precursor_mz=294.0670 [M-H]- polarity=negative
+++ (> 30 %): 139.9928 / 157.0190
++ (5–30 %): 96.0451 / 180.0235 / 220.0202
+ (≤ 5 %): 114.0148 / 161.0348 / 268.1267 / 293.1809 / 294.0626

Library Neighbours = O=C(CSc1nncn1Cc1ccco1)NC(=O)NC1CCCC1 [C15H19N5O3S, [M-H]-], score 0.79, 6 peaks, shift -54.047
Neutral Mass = 295.0739
Formula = C11H13N5O3S
Fragments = 220.0202 C9H6N3O2S-; 180.0235 C7H6N3OS-; 157.0190 C4H5N4OS-; 139.9928 C4H2N3OS-; 114.0148 C3H4N3S-
Smiles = CNC(=O)NC(=O)CSc1nncn1Cc1ccco1
Name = 1-[2-({4-[(furan-2-yl)methyl]-4H-1,2,4-triazol-3-yl}sulfanyl)acetyl]-3-methylurea
Instrument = Bruker timsTOF Pro 2
Collision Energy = 20 eV
Ccs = 183.2
